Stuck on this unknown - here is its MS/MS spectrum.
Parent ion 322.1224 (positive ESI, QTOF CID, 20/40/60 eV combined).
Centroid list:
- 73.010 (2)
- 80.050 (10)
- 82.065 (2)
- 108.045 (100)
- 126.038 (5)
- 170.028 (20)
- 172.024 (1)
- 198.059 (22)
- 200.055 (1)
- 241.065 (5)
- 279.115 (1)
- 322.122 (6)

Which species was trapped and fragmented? [M+H]+. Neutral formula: C15H19N3O3S. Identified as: ethyl 4-methyl-2-{1-[(1-methyl-1H-pyrrol-2-yl)formamido]ethyl}-1,3-thiazole-5-carboxylate. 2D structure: CCOC(=O)c1sc(C(C)NC(=O)c2cccn2C)nc1C.
